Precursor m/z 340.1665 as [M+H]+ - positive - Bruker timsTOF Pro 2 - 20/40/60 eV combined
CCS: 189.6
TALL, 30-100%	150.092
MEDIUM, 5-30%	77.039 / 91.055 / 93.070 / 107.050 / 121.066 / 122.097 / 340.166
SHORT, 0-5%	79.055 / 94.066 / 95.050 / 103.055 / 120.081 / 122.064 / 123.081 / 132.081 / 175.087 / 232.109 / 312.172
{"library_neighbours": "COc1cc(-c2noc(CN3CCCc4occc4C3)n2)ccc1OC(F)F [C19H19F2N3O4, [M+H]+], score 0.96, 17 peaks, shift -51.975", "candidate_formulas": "C17H26NO4P (-2.1 ppm), C19H21N3O3 (+2.7 ppm), C16H23ClFN5 (-10.0 ppm); 45 CHNOPSFCl formulas within 10 ppm", "formula": "C19H21N3O3", "fragments": "175.087 C10H11N2O+, 150.092 C9H12NO+, 122.097 C8H12N+, 121.066 C8H9O+, 107.050 C7H7O+, 93.070 C7H9+, 91.055 C7H7+, 77.039 C6H5+", "diagnostic_ions": "77.039 = phenyl", "smiles": "COc1cc(-c2noc(CN3CCCc4occc4C3)n2)ccc1C"}
